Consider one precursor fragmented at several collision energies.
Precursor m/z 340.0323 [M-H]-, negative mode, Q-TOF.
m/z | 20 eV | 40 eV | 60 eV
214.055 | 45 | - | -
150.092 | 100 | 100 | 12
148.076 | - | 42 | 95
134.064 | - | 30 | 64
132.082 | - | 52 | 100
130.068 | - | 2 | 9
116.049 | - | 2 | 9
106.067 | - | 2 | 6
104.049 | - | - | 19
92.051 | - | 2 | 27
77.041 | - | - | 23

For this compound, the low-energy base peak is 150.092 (C9H12NO-) and the high-energy base peak is 132.082 (C9H10N-).
1. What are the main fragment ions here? 214.055 C9H12NO3S-, 150.092 C9H12NO-, 148.076 C9H10NO-, 132.082 C9H10N-, 104.049 C7H6N-, 92.051 C6H6N-, 77.041 C6H5-
2. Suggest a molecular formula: C14H15NO5S2
3. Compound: 5-[(2-hydroxypropyl)(phenyl)sulfamoyl]thiophene-3-carboxylic acid
4. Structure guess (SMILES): CC(O)CN(c1ccccc1)S(=O)(=O)c1cc(C(=O)O)cs1
